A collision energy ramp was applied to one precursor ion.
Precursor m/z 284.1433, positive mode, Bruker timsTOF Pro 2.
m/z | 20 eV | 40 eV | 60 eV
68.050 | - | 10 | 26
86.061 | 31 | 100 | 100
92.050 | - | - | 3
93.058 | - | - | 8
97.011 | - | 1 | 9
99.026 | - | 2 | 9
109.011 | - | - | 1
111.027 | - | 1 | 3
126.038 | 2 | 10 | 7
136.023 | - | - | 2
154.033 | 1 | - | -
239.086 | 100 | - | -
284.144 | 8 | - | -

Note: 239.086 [C11H15N2O2S+] is the top peak at low CE, replaced by 86.061 [C4H8NO+] once the energy is high.
ADDUCT	[M+H]+
FORMULA	C13H21N3O2S
SMILES	CN(C)C(CNC(=O)C1CC(O)CN1)c1cccs1
